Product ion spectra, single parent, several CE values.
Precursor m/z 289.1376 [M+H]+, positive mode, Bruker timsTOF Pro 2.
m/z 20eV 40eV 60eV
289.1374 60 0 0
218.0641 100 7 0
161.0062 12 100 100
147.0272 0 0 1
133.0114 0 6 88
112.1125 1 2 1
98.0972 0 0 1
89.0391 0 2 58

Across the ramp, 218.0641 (C12H12NOS+) is the base peak at the low end and 161.0062 (C9H5OS+) at the high end.
fragments: 218.0641 C12H12NOS+; 161.0062 C9H5OS+; 133.0114 C8H5S+
formula: C16H20N2OS
smiles: CC(CNC(=O)c1cc2ccccc2s1)N1CCCC1
